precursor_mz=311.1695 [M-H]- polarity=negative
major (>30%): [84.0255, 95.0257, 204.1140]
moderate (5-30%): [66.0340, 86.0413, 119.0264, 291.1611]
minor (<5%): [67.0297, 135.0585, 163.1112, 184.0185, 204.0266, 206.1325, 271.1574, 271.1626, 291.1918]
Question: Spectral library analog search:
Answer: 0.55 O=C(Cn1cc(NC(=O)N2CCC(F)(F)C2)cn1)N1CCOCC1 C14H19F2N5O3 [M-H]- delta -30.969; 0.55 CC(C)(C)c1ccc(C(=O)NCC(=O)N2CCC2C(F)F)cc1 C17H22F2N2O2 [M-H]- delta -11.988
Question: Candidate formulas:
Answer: C15H22F2N4O (+1.9 ppm), C17H28O3S (+2.8 ppm), C13H27F2N2O2P (-3.3 ppm), C14H27ClF2N2O (-3.9 ppm), C17H25FO4 (+9.9 ppm); 24 CHNOPSFCl formulas within 10 ppm
Question: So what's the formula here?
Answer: C15H22F2N4O
Question: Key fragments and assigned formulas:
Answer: 291.1611 C15H20FN4O-; 204.1140 C11H14N3O-; 86.0413 C4H5FN-; 84.0255 C4H3FN-; 66.0340 C4H4N-
Question: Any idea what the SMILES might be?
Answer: Cn1cc(NC(=O)N2CCC(F)(F)C2)c(C2CCCCC2)n1
Question: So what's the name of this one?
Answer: N-(3-cyclohexyl-1-methyl-1H-pyrazol-4-yl)-3,3-difluoropyrrolidine-1-carboxamide
Question: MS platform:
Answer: Bruker timsTOF Pro 2
Question: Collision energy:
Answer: 40 eV
Question: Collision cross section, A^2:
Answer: 178.7
